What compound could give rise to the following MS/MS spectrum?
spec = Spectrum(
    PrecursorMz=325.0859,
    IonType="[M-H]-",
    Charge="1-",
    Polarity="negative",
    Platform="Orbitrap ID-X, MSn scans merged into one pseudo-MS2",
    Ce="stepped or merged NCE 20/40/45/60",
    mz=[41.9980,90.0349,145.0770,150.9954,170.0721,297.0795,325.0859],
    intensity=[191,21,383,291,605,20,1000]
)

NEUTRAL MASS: 326.0934
PRECURSOR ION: C17H14ClN4O-
FRAGMENTS: 170.0721 C10H8N3-; 145.0770 C9H9N2-; 41.9980 CNO-
DIAGNOSTIC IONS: 41.9980 = cyanate
FORMULA: C17H15ClN4O
RDBE: 12
GROUPS: amide; benzene ring; pyridine; imidazole; aryl chloride
SMILES: Cc1ccc2nc(C)c(C(=O)NN=Cc3cccc(Cl)c3)n2c1
